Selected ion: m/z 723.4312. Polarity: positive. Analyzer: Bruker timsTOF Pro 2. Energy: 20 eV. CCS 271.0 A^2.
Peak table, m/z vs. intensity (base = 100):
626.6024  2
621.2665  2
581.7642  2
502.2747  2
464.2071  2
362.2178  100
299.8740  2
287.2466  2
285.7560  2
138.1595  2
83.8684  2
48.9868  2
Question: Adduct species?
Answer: [2M+H]+
Question: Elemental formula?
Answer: C18H27N5O3
